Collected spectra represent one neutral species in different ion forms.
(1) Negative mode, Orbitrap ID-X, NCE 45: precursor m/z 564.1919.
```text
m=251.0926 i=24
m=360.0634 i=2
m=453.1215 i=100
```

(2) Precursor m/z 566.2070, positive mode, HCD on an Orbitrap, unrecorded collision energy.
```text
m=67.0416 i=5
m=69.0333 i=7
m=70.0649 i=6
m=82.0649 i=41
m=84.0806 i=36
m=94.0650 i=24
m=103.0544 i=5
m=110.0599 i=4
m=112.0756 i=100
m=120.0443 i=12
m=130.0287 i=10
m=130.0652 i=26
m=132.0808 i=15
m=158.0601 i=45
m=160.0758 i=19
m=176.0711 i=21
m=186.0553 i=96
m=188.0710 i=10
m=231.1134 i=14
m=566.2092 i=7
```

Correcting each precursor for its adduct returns 565.1992 from 564.1919 as [M-H]-, 565.1997 from 566.2070 as [M+H]+.
{"formula": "C31H28ClN7O2", "fragments": "from the [M-H]- precursor, 453.1215 C25H18ClN6O-", "smiles": "O=C(Nc1cccc(Nc2ncc(Cl)c(-c3c[nH]c4ccccc34)n2)c1)c1cccc(NC(=O)C=CCN(C)C)c1", "name": "THZ2"}
